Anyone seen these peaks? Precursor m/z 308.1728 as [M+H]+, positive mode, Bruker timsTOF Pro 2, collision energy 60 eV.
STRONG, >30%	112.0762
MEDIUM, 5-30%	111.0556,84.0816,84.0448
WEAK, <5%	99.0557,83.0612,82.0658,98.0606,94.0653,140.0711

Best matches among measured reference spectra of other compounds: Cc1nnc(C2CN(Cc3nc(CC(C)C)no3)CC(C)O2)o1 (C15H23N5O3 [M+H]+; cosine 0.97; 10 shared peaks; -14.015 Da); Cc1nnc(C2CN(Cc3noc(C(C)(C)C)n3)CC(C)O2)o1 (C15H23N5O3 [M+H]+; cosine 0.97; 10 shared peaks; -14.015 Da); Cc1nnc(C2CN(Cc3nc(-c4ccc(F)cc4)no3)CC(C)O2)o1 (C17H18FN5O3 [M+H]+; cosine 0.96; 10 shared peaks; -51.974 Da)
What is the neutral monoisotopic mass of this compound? 307.1644
Candidate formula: C14H21N5O3
Main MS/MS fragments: 112.0762 C6H10NO+; 111.0556 C5H7N2O+; 99.0557 C4H7N2O+; 84.0816 C5H10N+; 84.0448 C4H6NO+; 83.0612 C4H7N2+; 82.0658 C5H8N+
Structure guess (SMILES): CCCc1nc(CN2CC(C)OC(c3nnc(C)o3)C2)no1
